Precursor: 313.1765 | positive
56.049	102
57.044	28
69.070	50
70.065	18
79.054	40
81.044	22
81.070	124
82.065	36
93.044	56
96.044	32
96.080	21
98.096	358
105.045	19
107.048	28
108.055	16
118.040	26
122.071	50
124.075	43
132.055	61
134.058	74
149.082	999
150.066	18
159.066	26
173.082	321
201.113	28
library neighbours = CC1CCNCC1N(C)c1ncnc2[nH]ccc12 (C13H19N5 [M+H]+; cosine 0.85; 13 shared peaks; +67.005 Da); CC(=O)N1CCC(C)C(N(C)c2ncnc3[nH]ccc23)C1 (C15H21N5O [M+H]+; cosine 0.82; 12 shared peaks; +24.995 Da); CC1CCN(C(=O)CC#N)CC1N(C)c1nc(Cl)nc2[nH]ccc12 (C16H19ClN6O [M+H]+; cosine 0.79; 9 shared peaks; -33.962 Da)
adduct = [M+H]+
formula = C16H20N6O
fragments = 173.082 C9H9N4+; 149.082 C7H9N4+; 98.096 C6H12N+
rdbe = 10
name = Tofacitinib
smiles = CC1CCN(C(=O)CC#N)CC1N(C)c1ncnc2[nH]ccc12
instrument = Orbitrap ID-X
collision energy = NCE 60%
